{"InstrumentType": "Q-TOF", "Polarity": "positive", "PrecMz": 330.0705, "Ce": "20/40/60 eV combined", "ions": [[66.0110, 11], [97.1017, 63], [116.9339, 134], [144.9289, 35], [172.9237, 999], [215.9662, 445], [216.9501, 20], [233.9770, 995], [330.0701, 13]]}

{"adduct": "[M+H]+", "formula": "C14H20BrNO3", "smiles": "CC1CCCCC1OCCNC(=O)c1ccc(Br)o1"}
